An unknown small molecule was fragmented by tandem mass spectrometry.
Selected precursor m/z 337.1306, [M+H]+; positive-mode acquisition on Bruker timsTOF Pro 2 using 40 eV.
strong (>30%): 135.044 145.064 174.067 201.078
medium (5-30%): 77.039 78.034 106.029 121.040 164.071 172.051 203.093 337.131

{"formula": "C18H16N4O3", "groups": "amide, benzene ring, pyridine, pyrazole", "name": "N-[(1,3-dioxaindan-5-yl)methyl]-N-methyl-6-(1H-pyrazol-1-yl)pyridine-3-carboxamide", "smiles": "CN(Cc1ccc2c(c1)OCO2)C(=O)c1ccc(-n2cccn2)nc1"}
